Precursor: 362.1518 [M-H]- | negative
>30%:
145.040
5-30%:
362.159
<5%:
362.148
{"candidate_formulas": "C21H21N3O3 (+2.2 ppm), C10H27ClFN7O2S (-7.9 ppm), C11H22ClF4N7 (+8.1 ppm); 69 CHNOPSFCl formulas within 10 ppm", "formula": "C21H21N3O3", "smiles": "CC1(C)Cc2cccc(NC(=O)CCn3cnc4ccccc4c3=O)c2O1", "instrument": "Bruker timsTOF Pro 2", "collision_energy": "20/40/60 eV combined", "ccs": "191.4"}
